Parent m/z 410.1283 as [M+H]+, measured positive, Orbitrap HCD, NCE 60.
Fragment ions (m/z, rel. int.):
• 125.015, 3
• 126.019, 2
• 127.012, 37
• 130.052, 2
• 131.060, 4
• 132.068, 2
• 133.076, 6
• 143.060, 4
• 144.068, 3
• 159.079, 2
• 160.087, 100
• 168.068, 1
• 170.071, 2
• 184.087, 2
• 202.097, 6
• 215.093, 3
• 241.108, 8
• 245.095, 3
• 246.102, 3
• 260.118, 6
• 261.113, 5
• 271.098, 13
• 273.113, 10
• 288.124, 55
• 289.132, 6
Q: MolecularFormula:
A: C20H19N5O3S
Q: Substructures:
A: amide, aniline nitrogen, sulfonamide, benzene ring
Q: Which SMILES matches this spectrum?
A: CC(=O)N1N=C(c2ccccc2NS(C)(=O)=O)CC1c1cccc2nccnc12
